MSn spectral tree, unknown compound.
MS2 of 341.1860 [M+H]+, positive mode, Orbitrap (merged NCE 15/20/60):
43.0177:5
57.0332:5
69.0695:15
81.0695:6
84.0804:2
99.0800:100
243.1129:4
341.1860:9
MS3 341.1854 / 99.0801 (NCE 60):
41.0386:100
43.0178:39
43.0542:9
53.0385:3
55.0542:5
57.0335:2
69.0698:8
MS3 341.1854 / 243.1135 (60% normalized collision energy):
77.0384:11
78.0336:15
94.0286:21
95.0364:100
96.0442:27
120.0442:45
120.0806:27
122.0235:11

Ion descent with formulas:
C20H25N2O3+, minus C14H14N2O2 gives C6H11O+
C20H25N2O3+, minus C6H10O gives C14H15N2O2+
- What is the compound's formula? C20H24N2O3
- Best-matching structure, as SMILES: C1CC(COc2cc(C(=O)N(CC)c3ccccc3)ccn2)CCO1
